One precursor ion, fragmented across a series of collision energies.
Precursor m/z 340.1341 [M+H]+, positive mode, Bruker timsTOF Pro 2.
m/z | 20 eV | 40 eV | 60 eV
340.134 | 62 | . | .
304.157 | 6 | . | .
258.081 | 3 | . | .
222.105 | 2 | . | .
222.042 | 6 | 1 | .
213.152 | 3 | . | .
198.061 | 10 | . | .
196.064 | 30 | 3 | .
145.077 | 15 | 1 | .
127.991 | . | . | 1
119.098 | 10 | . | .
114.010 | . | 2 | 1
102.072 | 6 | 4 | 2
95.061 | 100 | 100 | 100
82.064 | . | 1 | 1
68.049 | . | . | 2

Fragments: 145.077 C6H10FN2O+; 119.098 C5H12FN2+; 95.061 C5H7N2+
Formula: C15H19ClFN5O
Smiles: c1(Cl)c[nH]c(C(=O)NCC2CC(F)CN2Cc2ccnn2C)c1
